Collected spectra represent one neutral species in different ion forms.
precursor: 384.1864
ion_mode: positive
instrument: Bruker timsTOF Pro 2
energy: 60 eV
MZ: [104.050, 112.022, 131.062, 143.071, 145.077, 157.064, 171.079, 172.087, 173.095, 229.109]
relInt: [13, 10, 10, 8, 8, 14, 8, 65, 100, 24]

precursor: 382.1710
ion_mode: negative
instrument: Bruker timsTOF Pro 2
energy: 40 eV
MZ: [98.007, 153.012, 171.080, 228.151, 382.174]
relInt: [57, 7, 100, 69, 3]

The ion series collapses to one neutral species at 383.1791 from 384.1864 as [M+H]+, 383.1783 from 382.1710 as [M-H]-.
Formula	C20H25N5OS
Fragments	from the [M-H]- precursor, 228.151 C14H18N3-; 153.012 C6H5N2OS-; 98.007 C4H4NS-
Smiles	Cc1csc(CNC(=O)c2cc(C3CC3)nc3c2c(C)nn3C(C)(C)C)n1
